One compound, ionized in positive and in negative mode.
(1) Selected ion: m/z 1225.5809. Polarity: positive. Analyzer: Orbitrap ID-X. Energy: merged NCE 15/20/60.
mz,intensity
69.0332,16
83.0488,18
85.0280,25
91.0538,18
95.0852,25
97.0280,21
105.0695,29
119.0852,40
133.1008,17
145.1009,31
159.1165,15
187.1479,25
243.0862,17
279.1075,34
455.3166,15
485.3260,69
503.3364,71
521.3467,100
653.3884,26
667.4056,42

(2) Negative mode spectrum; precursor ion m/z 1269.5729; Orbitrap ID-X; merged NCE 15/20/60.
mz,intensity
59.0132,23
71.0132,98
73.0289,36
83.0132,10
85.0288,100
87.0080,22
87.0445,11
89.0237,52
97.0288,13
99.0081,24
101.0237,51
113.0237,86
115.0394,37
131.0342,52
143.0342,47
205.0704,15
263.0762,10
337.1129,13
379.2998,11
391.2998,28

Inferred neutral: 1224.5736 from 1225.5809 as [M+H]+; 1224.5747 from 1269.5729 as [M+HCOO]-
Which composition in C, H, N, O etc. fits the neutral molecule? C57H92O28. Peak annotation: from the [M+H]+ precursor, 667.4056 C36H59O11+, 653.3884 C35H57O11+, 279.1075 C11H19O8+, 97.0280 C5H5O2+, 85.0280 C4H5O2+. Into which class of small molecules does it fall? Lipids and lipid-like molecules > Prenol lipids > Terpene glycosides. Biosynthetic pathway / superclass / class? Terpenoids / Triterpenoids / Oleanane triterpenoids. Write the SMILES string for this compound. CC1OC(OC2C(OC(=O)C34CCC(C)(C)CC3C3=CCC5C6(C)CC(O)C(OC7OC(CO)C(O)C(O)C7O)C(CO)(CO)C6CCC5(C)C3(C)CC4O)OCC(O)C2O)C(O)C(O)C1OC1OCC(O)C(OC2OCC(O)(CO)C2O)C1O. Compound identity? Platycodin D.
